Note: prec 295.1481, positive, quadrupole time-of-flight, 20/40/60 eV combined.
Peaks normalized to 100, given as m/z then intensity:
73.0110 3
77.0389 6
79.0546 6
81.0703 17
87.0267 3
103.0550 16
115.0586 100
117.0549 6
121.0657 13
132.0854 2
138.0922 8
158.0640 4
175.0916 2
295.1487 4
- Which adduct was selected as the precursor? [M+H]+
- What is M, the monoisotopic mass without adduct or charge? 294.1402
- Annotated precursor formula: C15H23N2O2S+
- Assign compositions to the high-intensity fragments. 138.0922 C8H12NO+; 121.0657 C8H9O+; 115.0586 C6H11S+; 103.0550 C8H7+; 81.0703 C6H9+
- Which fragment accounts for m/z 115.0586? C6H11S+
- what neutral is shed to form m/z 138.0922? C7H11NOS
- Motif-indicating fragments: 77.0389 = phenyl
- Molecular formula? C15H22N2O2S
- Index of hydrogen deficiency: 6
- Substructures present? alcohol, urea, thioether, benzene ring
- Proposed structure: CC1(CNC(=O)NC(CO)c2ccccc2)CCCS1
